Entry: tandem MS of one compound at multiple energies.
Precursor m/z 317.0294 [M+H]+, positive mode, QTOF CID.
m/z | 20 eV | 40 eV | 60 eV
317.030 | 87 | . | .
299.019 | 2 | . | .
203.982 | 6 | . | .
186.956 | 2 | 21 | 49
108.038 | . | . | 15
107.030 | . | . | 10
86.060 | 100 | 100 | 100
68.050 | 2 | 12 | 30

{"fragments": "186.956 C7H5BrF+; 108.038 C7H5F+; 86.060 C4H8NO+; 68.050 C4H6N+", "formula": "C12H14BrFN2O2", "smiles": "c1(CNC(=O)C2CC(O)CN2)cc(F)ccc1Br", "name": "N-[(2-bromo-5-fluorophenyl)methyl]-4-hydroxypyrrolidine-2-carboxamide"}
